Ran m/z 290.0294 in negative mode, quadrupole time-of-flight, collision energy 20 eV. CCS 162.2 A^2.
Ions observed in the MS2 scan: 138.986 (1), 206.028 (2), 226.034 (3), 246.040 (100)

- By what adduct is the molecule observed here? [M-H]-
- Formula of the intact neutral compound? C11H11F2NO4S
- Calculated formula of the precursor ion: C11H10F2NO4S-
- What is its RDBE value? 6
- Give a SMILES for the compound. O=C(O)c1ccc(S(=O)(=O)N2CCC(F)C2)cc1F
